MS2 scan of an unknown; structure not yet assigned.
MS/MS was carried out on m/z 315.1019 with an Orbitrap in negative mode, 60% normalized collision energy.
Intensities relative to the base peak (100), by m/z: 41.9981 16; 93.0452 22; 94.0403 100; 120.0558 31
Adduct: [M-H]-
Neutral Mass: 316.1091
Precursor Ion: C16H16ClN4O-
Diagnostic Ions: 41.9981 = cyanate
Formula: C16H17ClN4O
Smiles: O=C(c1ccccc1Cl)N1CCC(Nc2ccncn2)CC1
